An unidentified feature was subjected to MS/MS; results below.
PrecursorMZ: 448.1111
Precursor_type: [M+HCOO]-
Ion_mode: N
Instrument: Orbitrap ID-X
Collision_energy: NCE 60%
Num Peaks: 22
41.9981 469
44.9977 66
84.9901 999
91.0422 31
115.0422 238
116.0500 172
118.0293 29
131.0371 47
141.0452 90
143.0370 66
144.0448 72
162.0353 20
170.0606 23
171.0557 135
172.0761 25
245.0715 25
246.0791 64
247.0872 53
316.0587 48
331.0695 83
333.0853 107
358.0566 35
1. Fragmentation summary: 171.0557 C10H7N2O-, 116.0500 C8H6N-, 115.0422 C8H5N-, 84.9901 CF3O-, 41.9981 CNO-
2. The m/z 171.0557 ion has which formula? C10H7N2O-
3. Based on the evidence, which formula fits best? C20H16F3N3O3
4. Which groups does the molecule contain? amide; lactam; benzene ring; indole; piperazine; trifluoromethyl
5. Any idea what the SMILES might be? O=C1NCCN(C(=O)c2ccc3cc[nH]c3c2)C1c1ccc(OC(F)(F)F)cc1
